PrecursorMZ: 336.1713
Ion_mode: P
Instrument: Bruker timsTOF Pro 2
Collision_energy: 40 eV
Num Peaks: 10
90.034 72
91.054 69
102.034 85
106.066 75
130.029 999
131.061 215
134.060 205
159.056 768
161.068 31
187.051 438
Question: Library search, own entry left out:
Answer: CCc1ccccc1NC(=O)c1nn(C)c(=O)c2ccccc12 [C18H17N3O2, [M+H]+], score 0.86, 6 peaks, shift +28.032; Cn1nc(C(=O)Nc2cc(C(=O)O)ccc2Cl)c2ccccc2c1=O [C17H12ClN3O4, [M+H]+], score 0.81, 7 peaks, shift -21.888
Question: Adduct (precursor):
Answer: [M+H]+
Question: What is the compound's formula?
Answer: C20H21N3O2
Question: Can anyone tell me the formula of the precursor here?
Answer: C20H22N3O2+
Question: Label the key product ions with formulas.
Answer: 187.051 C10H7N2O2+; 159.056 C9H7N2O+; 130.029 C8H4NO+
Question: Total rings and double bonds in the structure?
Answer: 12
Question: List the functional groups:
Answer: amide; benzene ring
Question: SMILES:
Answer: Cc1ccccc1N(C(=O)c1nn(C)c(=O)c2ccccc12)C(C)C
